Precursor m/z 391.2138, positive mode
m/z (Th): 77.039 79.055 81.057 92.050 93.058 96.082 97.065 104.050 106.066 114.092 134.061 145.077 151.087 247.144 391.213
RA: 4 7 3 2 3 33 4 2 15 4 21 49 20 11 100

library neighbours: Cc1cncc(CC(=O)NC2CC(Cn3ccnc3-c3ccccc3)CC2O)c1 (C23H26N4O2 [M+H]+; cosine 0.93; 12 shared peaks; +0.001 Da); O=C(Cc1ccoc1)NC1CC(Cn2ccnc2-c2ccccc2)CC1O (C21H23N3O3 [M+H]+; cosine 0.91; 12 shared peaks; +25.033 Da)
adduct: [M+H]+
neutral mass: 390.2056
formula: C23H26N4O2
smiles: O=C(CCc1cccnc1)NC1CC(Cn2ccnc2-c2ccccc2)CC1O
name: rac-N-[(1R,2R)-2-hydroxy-4-[(2-phenyl-1H-imidazol-1-yl)methyl]cyclopentyl]-3-(pyridin-3-yl)propanamide
instrument: Bruker timsTOF Pro 2
collision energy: 20/40/60 eV combined
ccs: 184.1
